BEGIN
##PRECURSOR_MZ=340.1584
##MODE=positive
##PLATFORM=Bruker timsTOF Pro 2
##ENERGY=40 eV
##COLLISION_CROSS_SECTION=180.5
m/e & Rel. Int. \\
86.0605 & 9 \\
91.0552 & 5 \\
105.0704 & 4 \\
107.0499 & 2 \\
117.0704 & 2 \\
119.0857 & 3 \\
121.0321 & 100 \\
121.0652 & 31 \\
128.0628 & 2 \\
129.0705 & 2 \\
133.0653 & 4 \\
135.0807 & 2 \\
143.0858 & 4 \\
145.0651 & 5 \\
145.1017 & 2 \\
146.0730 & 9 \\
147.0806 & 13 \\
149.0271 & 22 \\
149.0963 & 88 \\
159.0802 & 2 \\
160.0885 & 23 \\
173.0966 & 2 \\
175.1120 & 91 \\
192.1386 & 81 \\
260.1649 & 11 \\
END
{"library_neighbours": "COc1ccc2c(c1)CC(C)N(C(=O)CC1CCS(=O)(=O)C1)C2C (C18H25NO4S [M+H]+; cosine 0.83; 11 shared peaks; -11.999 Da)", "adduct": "[M+H]+", "formula": "C17H25NO4S", "fragments": "192.1386 C12H18NO+, 175.1120 C12H15O+, 149.0963 C10H13O+, 121.0652 C8H9O+, 121.0321 C4H9O2S+", "diagnostic_ions": "91.0552 = benzyl/tropylium", "smiles": "c12ccc(OC)cc1CC(C)N(C(=O)CCCS(C)(=O)=O)C2C"}
